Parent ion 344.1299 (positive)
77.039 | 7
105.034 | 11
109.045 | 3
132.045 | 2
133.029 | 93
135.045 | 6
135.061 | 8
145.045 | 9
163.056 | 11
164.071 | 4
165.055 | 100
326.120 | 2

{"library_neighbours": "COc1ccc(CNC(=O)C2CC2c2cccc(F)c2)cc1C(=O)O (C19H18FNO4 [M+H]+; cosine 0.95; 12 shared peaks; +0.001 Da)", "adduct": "[M+H]+", "neutral_mass": "343.1220", "candidate_formulas": "C19H18FNO4 (+1.9 ppm), C13H20F3NO6 (-4.8 ppm), C13H27FNO2PS2 (+6.2 ppm); 66 CHNOPSFCl formulas within 10 ppm", "formula": "C19H18FNO4", "precursor_ion": "C19H19FNO4+", "smiles": "COc1ccc(CNC(=O)C2CC2c2ccc(F)cc2)cc1C(=O)O", "instrument": "Bruker timsTOF Pro 2", "collision_energy": "40 eV", "ccs": "187.3"}
